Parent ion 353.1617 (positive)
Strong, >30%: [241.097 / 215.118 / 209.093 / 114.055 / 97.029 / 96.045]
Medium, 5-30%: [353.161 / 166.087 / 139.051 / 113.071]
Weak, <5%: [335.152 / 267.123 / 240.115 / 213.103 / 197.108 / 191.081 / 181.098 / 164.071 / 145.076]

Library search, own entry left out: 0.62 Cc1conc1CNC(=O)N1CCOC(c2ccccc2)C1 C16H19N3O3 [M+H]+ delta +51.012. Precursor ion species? [M+H]+. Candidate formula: C19H20N4O3. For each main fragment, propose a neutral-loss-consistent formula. 241.097 C14H13N2O2+; 215.118 C13H15N2O+; 209.093 C10H13N2O3+; 97.029 C5H5O2+; 96.045 C5H6NO+. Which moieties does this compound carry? amide, benzene ring, pyrazole. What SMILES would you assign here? n1cc(C2OCCC2C(=O)NCc2ncoc2C)cn1-c1ccccc1. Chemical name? (2S,3S)-N-[(5-methyl-1,3-oxazol-4-yl)methyl]-2-(1-phenyl-1H-pyrazol-4-yl)oxolane-3-carboxamide. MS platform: Bruker timsTOF Pro 2. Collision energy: 20 eV. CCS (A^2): 175.4.
